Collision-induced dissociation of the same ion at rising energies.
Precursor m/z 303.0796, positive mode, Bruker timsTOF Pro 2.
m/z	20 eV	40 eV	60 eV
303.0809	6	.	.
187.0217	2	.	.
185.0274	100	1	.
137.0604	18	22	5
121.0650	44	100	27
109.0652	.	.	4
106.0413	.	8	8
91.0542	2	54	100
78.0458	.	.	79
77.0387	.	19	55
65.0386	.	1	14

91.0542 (C7H7+) becomes the base peak at high energy, while 185.0274 (C8H9O3S+) holds that role at low energy.
{"adduct": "[M+H]+", "formula": "C15H14N2O3S", "smiles": "COc1ccc(S(=O)(=O)n2cnc3ccccc32)c(C)c1", "name": "1-(4-methoxy-2-methylbenzenesulfonyl)-1H-1,3-benzodiazole"}
